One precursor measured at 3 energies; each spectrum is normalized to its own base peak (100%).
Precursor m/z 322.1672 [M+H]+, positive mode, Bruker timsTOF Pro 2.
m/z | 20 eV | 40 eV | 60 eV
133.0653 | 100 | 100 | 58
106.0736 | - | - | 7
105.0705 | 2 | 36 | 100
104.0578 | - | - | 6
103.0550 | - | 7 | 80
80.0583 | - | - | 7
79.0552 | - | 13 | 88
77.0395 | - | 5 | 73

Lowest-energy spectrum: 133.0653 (C9H9O+) on top. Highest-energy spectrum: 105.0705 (C8H9+) on top.
Question: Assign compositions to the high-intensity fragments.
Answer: 133.0653 C9H9O+; 105.0705 C8H9+; 103.0550 C8H7+; 79.0552 C6H7+; 77.0395 C6H5+
Question: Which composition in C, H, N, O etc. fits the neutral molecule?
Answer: C18H19N5O
Question: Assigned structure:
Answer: CCc1ccc(C(=O)N2CCN(c3cnc(C#N)cn3)CC2)cc1
